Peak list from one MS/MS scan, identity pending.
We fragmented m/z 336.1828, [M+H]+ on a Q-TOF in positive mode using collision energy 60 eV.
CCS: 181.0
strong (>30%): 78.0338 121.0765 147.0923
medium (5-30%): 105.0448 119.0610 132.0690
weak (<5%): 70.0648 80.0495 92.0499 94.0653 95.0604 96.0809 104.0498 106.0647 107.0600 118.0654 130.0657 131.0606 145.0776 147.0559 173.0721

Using [M+H]+, the arithmetic 336.1828 - 1.0073 gives 335.1755 Da for M.
Only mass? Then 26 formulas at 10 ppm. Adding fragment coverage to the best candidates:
C16H22FN5O2 -0.7 ppm, 100%
C17H26N3O2P -2.2 ppm, 100%
C19H21N5O +2.7 ppm, 100%
C18H26ClN3O -2.7 ppm, 100%
C16H25N5OS -7.3 ppm, 100%
Fragment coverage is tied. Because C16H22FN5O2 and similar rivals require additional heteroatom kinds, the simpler C19H21N5O is chosen (+2.7 ppm; RDBE 12).
Identify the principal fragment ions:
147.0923 C9H11N2+, loss of C10H11N3O
132.0690 C8H8N2+, loss of C11H14N3O
131.0606 C8H7N2+, loss of C11H15N3O
121.0765 C7H9N2+, loss of C12H13N3O
119.0610 C7H7N2+, loss of C12H15N3O
105.0448 C6H5N2+, loss of C13H17N3O
78.0338 C5H4N+, loss of C14H18N4O
Solution: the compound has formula C19H21N5O and SMILES CC(c1nc2ccccc2c(=O)[nH]1)N1CCN(c2ccccn2)CC1.
